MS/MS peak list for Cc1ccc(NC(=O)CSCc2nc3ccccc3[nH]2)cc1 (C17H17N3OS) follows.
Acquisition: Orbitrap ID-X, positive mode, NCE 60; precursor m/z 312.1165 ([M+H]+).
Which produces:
**Large, 30-100%** 163.0323; 133.0645
**Medium, 5-30%** 132.0679; 131.0601; 119.0601; 91.0538; 133.0759; 79.0539; 105.0696; 108.0804
**Small, 0-5%** 123.0799; 103.0539; 93.0567
